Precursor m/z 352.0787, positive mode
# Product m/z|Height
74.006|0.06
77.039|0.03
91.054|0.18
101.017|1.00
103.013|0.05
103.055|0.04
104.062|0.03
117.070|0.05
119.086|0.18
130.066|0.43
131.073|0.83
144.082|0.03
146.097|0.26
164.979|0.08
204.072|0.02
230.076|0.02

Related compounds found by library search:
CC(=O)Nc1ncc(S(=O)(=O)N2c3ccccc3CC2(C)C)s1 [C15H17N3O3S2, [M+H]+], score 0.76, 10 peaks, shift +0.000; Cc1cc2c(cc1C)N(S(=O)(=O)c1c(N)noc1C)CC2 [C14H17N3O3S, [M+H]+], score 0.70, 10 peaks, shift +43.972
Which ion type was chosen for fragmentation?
[M+H]+
Elemental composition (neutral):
C15H17N3O3S2
Top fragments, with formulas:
146.097 C10H12N+, 131.073 C9H9N+, 130.066 C9H8N+, 119.086 C9H11+, 101.017 C3H5N2S+
Double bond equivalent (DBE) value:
9
Common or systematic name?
N-{5-[(5,6-dimethyl-2,3-dihydro-1H-indol-1-yl)sulfonyl]-1,3-thiazol-2-yl}acetamide
Q: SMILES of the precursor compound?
c1(C)cc2c(cc1C)CCN2S(=O)(=O)c1cnc(NC(C)=O)s1
Instrument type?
Bruker timsTOF Pro 2
Collision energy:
60 eV
Collision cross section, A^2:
180.7
